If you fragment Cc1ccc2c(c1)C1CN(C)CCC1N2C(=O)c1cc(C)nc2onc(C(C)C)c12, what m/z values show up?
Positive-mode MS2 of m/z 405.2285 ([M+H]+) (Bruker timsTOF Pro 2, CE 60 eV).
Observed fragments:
{77.039, 19}, {94.029, 19}, {106.065, 31}, {115.054, 25}, {116.050, 22}, {117.058, 23}, {130.066, 52}, {131.073, 20}, {132.075, 39}, {133.040, 20}, {133.085, 21}, {134.060, 28}, {135.057, 24}, {142.053, 22}, {144.081, 100}, {158.097, 66}, {163.051, 40}, {185.071, 49}, {203.082, 68}
Collision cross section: 203.6
